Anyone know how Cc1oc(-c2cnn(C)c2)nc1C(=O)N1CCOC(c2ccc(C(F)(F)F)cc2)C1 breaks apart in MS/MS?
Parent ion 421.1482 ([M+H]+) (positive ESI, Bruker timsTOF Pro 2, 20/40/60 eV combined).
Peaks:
- Intense, over 30%: 120.0561 [C6H6N3+], 162.0668, 190.0617 [C9H8N3O2+], 233.1038 [C11H13N4O2+], 421.1491 [C20H20F3N4O3+]
- Moderate, 5 to 30%: 93.0451 [C5H5N2+], 148.0511, 208.0718, 214.0845 [C11H11F3N+], 234.1018
- Faint, up to 5%: 189.0777
Collision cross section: 198.1
